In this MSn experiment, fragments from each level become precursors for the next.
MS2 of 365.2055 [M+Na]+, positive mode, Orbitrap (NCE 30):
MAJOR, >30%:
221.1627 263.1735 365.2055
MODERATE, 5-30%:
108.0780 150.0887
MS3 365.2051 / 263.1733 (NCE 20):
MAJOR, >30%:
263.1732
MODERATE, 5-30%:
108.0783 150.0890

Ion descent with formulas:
C17H30N2NaO5+, minus C4H6O3 gives C13H24N2NaO2+
Formula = C17H30N2O5
Name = Aloxistatin
Smiles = CCOC(=O)C1OC1C(=O)NC(CC(C)C)C(=O)NCCC(C)C
